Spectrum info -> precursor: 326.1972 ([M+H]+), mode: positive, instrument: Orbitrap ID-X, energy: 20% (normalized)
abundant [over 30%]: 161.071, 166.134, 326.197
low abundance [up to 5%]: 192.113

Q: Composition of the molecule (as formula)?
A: C18H23N5O
Q: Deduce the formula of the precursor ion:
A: C18H24N5O+
Q: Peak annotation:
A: 166.134 C9H16N3+, 161.071 C9H9N2O+
Q: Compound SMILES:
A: C1CCc2ccc(NC(=O)N3CCC(c4ccnn4C)CC3)nc21
